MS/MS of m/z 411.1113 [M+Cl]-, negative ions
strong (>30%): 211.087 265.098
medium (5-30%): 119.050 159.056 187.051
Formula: C22H20N2O4
Fragments: 265.098 C16H13N2O2-, 211.087 C13H11N2O-, 159.056 C9H7N2O-, 119.050 C8H7O-
Smiles: O=C(Nc1cccc(NC(=O)C2C3CC4OC(=O)C2C4C3)c1)c1ccccc1
Instrument: Orbitrap ID-X
Collision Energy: NCE 60
